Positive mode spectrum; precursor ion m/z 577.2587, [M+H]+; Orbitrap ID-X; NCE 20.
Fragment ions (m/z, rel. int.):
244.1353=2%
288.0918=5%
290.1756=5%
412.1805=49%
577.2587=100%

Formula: C30H36N6O4S
Rdbe: 16
Name: IL-15-IN-1
Smiles: c1c(NC(=O)CCCCCCCSc2nnc(Cc3nn(C)c(=O)c4ccccc34)n2C)cccc1C(=O)OCC
